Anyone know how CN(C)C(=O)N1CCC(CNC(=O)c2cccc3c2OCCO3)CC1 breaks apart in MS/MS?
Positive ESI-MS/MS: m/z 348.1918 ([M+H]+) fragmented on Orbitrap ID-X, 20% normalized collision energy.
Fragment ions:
91.0539|71, 98.0963|68, 111.0549|29, 120.0803|393, 163.0389|999, 183.0763|49, 201.0867|51, 229.1184|583, 302.1509|27, 303.1344|890, 348.1913|671
